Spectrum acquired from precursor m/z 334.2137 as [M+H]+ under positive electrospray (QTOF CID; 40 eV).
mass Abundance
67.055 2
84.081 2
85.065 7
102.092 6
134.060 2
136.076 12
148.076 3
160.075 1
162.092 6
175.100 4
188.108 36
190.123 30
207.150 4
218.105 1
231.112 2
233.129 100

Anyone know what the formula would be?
C18H27N3O3
SMILES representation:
c1(OC)cccc(N2CCC(CNC(=O)NCC3CCCO3)C2)c1
